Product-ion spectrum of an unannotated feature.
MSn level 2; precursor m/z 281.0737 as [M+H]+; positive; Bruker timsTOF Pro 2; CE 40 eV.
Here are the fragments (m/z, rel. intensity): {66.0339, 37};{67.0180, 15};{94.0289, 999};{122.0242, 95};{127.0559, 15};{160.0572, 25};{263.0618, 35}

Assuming [M+H]+, what neutral mass results? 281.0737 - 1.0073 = 280.0664 Da.
formula_candidates=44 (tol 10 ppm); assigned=C13H10F2N2O3; error=+1.7 ppm; rdbe=9
Formulas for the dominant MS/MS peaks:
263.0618 C13H9F2N2O2+, loss of water (H2O)
122.0242 C6H4NO2+, loss of C7H7F2NO
94.0289 C5H4NO+, loss of C8H7F2NO2
66.0339 C4H4N+, loss of C9H7F2NO3
Product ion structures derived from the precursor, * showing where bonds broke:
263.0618 *c1cccnc1C(=O)Nc1cc(F)c(OC)cc1F
122.0242 *C(=O)c1ncccc1O
94.0289 *c1ncccc1O
Candidate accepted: COc1cc(F)c(NC(=O)c2ncccc2O)cc1F, C13H10F2N2O3.
